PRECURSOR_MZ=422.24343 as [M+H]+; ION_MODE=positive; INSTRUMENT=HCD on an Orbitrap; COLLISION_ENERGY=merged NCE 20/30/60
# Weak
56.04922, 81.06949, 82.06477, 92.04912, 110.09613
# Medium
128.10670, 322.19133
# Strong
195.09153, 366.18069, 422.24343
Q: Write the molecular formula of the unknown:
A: C25H31N3O3
Q: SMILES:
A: CC(C)(C)OC(=O)N1CCC(C(CO)n2c(-c3ccccc3)nc3ccccc32)CC1
